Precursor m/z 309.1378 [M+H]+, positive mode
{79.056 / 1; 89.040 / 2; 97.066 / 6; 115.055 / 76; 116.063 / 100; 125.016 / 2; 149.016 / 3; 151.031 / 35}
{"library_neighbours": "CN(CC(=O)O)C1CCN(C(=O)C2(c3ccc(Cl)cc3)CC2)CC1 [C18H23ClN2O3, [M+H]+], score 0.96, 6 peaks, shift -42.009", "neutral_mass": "308.1292", "candidate_formulas": "C13H22ClFN2O3 (+0.7 ppm), C9H21ClN8S (+2.2 ppm), C22H16N2 (-2.7 ppm), C16H21ClN2O2 (+4.4 ppm), C9H18ClFN8O (+9.4 ppm); 33 CHNOPSFCl formulas within 10 ppm", "formula": "C16H21ClN2O2", "groups": "amide; primary amine; benzene ring; aryl chloride", "smiles": "NC(C(=O)NC1CCc2cc(Cl)ccc21)C1CCOCC1", "instrument": "Bruker timsTOF Pro 2", "collision_energy": "60 eV", "ccs": "179.8"}
